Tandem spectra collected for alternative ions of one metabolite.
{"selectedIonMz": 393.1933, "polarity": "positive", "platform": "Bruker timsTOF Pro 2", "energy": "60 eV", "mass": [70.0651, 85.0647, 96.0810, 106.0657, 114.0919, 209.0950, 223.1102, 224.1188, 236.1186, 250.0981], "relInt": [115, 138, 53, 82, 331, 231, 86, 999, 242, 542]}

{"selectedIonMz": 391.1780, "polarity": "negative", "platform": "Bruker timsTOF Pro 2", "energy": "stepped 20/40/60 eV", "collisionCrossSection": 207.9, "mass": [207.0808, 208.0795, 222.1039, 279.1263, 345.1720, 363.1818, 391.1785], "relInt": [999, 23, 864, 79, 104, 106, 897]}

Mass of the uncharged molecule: 392.1860 from 393.1933 as [M+H]+, 392.1853 from 391.1780 as [M-H]-.
Formula: C22H24N4O3
Fragments: from the [M+H]+ precursor, 250.0981 C15H12N3O+, 236.1186 C15H14N3+, 224.1188 C14H14N3+, 114.0919 C6H12NO+, 85.0647 C5H9O+
Smiles: Cn1c(-c2ccc(NC(=O)CN3CCCCC(O)C3=O)cc2)nc2ccccc21
